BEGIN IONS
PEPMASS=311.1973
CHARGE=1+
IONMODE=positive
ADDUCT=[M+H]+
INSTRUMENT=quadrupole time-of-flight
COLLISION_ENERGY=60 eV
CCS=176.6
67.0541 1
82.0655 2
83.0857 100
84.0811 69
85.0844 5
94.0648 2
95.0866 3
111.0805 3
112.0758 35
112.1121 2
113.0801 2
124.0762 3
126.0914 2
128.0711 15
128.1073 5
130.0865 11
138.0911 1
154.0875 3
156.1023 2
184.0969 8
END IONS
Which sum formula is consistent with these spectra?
C16H26N2O4
Enter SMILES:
O=C(O)C1CCCN(C(=O)CCNC(=O)C2CCCCC2)C1
Putative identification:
1-[3-(cyclohexylformamido)propanoyl]piperidine-3-carboxylic acid
